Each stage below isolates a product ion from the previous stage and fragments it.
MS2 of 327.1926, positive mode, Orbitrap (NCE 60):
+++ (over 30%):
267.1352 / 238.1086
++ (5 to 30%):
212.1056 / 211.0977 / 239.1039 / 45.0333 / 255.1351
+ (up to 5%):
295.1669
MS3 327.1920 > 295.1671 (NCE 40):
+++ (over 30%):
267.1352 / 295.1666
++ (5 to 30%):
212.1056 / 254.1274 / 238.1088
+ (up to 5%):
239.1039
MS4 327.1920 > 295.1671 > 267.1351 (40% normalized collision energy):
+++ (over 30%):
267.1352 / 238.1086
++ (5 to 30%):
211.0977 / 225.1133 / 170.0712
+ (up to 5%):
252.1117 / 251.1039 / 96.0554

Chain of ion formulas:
C17H23N6O+ -(CH4O)-> C16H19N6+ -(C2H4)-> C14H15N6+
Adduct	[M+H]+
Formula	C17H22N6O
Smiles	COCCCNc1nc(Nc2ccccc2C)c2cnn(C)c2n1
